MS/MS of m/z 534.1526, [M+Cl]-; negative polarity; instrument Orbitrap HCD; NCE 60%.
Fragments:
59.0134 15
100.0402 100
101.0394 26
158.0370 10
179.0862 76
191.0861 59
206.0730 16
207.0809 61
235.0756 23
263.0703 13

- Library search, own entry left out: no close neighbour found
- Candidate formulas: C25H24F3N5O3 (+0.1 ppm), C26H29NO9 (-2.1 ppm), C17H36F2NO9PS (+3.1 ppm); 157 CHNOPSFCl formulas within 5 ppm
- Molecular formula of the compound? C26H29NO9
- Class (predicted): Organooxygen compounds / Carbohydrates and carbohydrate conjugates
- Proposed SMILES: COCC1OC(OC2OC(=O)C(C(O)c3ccccc3)=C2c2ccccc2)C(NC(C)=O)C(O)C1O
